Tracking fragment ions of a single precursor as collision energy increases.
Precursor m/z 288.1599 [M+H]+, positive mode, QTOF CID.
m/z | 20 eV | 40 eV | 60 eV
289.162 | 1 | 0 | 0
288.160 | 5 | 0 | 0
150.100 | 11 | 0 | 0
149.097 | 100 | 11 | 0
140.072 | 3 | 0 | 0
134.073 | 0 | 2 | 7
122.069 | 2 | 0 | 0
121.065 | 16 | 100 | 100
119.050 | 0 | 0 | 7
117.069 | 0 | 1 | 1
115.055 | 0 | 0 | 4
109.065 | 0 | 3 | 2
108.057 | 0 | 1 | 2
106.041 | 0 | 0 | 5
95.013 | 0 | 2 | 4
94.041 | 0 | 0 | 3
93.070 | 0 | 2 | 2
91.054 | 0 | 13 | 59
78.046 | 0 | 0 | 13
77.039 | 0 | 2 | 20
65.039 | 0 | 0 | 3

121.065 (C8H9O+) becomes the base peak at high energy, while 149.097 (C10H13O+) holds that role at low energy.
FRAGMENTS	149.097 C10H13O+, 121.065 C8H9O+, 91.054 C7H7+, 78.046 C6H6+, 77.039 C6H5+
FORMULA	C17H21NO3
SMILES	CCN(C(=O)c1ccoc1)C(C)Cc1ccc(OC)cc1
